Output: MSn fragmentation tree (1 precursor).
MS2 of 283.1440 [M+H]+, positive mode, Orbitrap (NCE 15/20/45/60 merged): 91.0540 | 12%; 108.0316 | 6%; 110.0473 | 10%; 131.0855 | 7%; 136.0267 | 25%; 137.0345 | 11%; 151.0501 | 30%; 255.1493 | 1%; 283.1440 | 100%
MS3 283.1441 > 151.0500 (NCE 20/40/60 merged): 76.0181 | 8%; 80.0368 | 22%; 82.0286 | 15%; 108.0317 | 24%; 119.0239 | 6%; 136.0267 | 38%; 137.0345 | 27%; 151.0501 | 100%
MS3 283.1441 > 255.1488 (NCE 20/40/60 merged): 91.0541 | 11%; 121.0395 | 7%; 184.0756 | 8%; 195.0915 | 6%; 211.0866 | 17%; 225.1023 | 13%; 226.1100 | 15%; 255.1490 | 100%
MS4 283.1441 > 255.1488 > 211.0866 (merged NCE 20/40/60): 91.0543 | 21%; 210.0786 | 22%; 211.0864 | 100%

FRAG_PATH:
C17H19N2O2+ -(C10H12)-> C7H7N2O2+
C17H19N2O2+ -(CO)-> C16H19N2O+ -(C3H8)-> C13H11N2O+
Formula: C17H18N2O2
Smiles: COc1ccc(NC(=O)C(c2ccccc2)C2CC2)cn1
